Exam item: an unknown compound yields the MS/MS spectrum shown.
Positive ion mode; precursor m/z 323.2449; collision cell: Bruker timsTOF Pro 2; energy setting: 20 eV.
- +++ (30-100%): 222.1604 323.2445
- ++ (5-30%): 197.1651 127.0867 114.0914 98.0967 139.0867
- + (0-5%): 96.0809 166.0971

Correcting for [M+H]+, the parent compound comes out at 323.2449 - 1.0073 = 322.2376 Da.
Against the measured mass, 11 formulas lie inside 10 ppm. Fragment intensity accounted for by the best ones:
C14H31FN4O3 -1.2 ppm, 11%
C17H30N4O2 +2.3 ppm, 99%
C15H35N2O3P -2.8 ppm, 11%
C12H31ClN8 +5.0 ppm, 72%
C10H27FN10O +7.1 ppm, 89%
Scoring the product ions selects C17H30N4O2 (mass error +2.3 ppm, RDBE 5).
Formulas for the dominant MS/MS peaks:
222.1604 C12H20N3O+, loss of C5H11NO
197.1651 C11H21N2O+, loss of C6H10N2O
127.0867 C6H11N2O+, loss of C11H20N2O
114.0914 C6H12NO+, loss of C11H19N3O
98.0967 C6H12N+, loss of C11H19N3O2
Structural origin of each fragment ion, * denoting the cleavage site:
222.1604 *CC1CCCN1Cc1nc(CC(C)C)no1
197.1651 *CN1CCCC1CN1CCCC1CO
127.0867 *c1nc(CC(C)C)no1
114.0914 *CN1CCCC1CO
Thus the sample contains {1-[(1-{[3-(2-methylpropyl)-1,2,4-oxadiazol-5-yl]methyl}pyrrolidin-2-yl)methyl]pyrrolidin-2-yl}methanol (C17H30N4O2), drawn as CC(C)Cc1noc(CN2CCCC2CN2CCCC2CO)n1.
